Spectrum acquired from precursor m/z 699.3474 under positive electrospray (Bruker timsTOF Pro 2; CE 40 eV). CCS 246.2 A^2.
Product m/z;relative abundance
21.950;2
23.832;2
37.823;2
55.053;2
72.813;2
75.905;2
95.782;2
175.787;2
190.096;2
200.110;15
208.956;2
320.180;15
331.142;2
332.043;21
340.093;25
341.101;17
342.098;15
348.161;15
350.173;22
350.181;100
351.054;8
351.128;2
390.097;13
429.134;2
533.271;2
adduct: [2M+H]+
neutral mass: 349.1712
formula: C19H27NO3S
fragments: 348.161 C19H26NO3S+; 200.110 C10H18NOS+
smiles: CC1(C)CC(c2ccccc2)N(C(=O)CC2CCCS(=O)(=O)C2)C1
